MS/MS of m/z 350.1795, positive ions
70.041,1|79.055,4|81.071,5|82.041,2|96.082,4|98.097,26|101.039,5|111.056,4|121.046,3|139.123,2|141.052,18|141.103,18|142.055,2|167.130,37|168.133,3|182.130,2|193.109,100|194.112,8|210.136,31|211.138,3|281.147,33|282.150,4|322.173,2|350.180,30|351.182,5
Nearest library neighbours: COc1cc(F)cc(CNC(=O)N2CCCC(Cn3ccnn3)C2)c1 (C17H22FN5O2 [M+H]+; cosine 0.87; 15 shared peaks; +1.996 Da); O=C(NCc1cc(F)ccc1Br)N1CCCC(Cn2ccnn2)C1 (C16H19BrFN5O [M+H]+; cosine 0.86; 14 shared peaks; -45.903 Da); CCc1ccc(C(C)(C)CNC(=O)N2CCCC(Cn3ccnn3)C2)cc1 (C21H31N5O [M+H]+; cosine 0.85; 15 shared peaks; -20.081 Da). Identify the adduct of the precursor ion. [M+H]+. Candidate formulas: C14H22F3N5O2 (-1.0 ppm), C17H21F2N5O (+2.3 ppm), C19H27NO3S (+3.0 ppm), C11H23F4N5O3 (-4.2 ppm), C16H25F2NO5 (+6.1 ppm); 36 CHNOPSFCl formulas within 10 ppm. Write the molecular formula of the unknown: C17H21F2N5O. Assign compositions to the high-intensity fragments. 281.147 C15H19F2N2O+, 210.136 C9H16N5O+, 193.109 C9H13N4O+, 141.052 C8H7F2+, 98.097 C6H12N+. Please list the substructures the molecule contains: urea, benzene ring, piperidine, aryl fluoride. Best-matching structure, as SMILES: CC(NC(=O)N1CCCC(Cn2ccnn2)C1)c1cccc(F)c1F. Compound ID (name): N-[1-(2,3-difluorophenyl)ethyl]-3-[(1H-1,2,3-triazol-1-yl)methyl]piperidine-1-carboxamide. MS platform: Bruker timsTOF Pro 2. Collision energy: 20/40/60 eV combined. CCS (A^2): 179.6.
